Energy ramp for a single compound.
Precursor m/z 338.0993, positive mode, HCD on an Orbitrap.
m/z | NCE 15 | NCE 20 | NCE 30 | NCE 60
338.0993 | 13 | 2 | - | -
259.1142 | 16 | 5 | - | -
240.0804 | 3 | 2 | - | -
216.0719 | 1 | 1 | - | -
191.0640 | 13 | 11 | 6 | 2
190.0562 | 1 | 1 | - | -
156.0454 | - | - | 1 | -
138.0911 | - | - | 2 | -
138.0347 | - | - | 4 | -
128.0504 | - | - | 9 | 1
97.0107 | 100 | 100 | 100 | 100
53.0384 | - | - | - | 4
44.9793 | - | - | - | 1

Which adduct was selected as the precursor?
[M+H]+
Fragment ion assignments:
259.1142 C14H17N3S+; 97.0107 C5H5S+
Empirical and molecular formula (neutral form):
C15H19N3O2S2
Identify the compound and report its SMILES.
CS(=O)(=O)c1ccc(N2CCN(Cc3cccs3)CC2)nc1
